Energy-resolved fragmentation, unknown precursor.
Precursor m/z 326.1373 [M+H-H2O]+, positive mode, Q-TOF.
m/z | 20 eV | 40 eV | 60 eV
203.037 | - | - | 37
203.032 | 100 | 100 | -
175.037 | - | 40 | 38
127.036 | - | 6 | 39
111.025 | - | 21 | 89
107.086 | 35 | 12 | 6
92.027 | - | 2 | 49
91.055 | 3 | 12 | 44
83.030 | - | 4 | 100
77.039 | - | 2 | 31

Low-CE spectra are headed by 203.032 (C9H6F3O2+); high-CE spectra are headed by 83.030 (C2H5F2O+).
What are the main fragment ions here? 203.032 C9H6F3O2+; 175.037 C8H6F3O+; 83.030 C2H5F2O+
Empirical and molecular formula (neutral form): C17H20F3NO3
SMILES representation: O=C(NCC1(C2(O)CCC2)CC1)c1cccc(OCC(F)(F)F)c1
